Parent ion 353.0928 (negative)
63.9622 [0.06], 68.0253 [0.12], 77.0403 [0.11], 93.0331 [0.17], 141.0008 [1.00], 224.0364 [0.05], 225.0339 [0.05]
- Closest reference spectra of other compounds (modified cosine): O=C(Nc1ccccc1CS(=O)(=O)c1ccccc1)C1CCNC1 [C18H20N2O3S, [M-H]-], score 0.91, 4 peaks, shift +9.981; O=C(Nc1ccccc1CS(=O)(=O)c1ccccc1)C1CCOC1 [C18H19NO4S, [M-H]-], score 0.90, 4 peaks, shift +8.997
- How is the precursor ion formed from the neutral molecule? [M+HCOO]-
- Assigned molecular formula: C13H16N4O3S
- What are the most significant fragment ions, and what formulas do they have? 141.0008 C6H5O2S-; 77.0403 C6H5-; 68.0253 C2H2N3-; 63.9622 O2S-
- Functional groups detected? alcohol; sulfonamide; benzene ring; pyrrolidine
- Please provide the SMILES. O=S(=O)(c1ccccc1)N1CCC(O)(Cn2ccnn2)C1
- Instrument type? Bruker timsTOF Pro 2
- CE: 60 eV
- CCS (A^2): 172.8
